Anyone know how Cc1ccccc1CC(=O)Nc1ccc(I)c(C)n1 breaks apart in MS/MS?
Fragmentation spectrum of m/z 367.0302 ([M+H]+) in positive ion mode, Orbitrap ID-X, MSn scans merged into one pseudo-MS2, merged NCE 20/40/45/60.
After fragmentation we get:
MINOR: 54.0338; 349.0193 [C15H14IN2+]
MODERATE: 51.0229; 55.0416; 77.0385 [C6H5+]; 79.0541 [C6H7+]; 80.0494; 81.0572; 91.0416 [C6H5N+]; 95.0490; 103.0541 [C8H7+]; 107.0603 [C6H7N2+]; 367.0299 [C15H16IN2O+]
MAJOR: 105.0697 [C8H9+]; 108.0680 [C6H8N2+]; 234.9725 [C6H8IN2+]
